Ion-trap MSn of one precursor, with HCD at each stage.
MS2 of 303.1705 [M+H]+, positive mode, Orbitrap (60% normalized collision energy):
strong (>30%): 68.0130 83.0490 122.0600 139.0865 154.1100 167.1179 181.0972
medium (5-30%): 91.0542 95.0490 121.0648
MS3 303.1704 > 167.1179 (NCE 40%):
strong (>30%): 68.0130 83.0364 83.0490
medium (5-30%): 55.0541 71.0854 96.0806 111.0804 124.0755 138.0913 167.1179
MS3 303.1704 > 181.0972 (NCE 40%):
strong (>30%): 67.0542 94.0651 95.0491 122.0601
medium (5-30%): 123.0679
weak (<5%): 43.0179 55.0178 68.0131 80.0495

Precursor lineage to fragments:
C17H23N2O3+ -(C8H8O2)-> C9H15N2O+
C17H23N2O3+ -(C8H10O)-> C9H13N2O2+
{"formula": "C17H22N2O3", "smiles": "Cc1ccccc1OCC(=O)NN=C1CC(=O)CC(C)(C)C1"}
